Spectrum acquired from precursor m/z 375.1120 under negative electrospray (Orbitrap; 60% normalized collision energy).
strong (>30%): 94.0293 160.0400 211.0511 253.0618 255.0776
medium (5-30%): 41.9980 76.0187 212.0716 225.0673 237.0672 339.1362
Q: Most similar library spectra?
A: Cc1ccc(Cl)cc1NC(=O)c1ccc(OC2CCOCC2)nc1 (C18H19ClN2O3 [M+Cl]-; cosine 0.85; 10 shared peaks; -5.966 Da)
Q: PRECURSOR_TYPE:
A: [M+Cl]-
Q: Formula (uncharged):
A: C19H20N2O4
Q: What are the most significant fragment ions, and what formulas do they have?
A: 255.0776 C14H11N2O3-; 253.0618 C14H9N2O3-; 94.0293 C5H4NO-
Q: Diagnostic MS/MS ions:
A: 41.9980 = cyanate
Q: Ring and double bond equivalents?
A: 11
Q: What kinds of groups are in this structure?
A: amide, ketone, benzene ring, pyridine
Q: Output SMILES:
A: CC(=O)c1cccc(NC(=O)c2ccc(OC3CCOCC3)nc2)c1
